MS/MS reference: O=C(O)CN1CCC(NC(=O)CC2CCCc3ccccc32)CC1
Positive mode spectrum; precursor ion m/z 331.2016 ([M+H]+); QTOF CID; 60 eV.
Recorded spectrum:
83.0734 [2][C5H9N+] 88.0402 [4][C3H6NO2+] 91.0548 [51][C7H7+] 96.0811 [8][C6H10N+] 114.0554 [2][C5H8NO2+] 114.0919 [2][C6H12NO+] 115.0549 [5][C9H7+] 116.0625 [12][C9H8+] 129.0703 [11][C10H9+] 131.0860 [100][C10H11+] 142.0870 [6][C7H12NO2+]
CCS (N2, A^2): 178.8
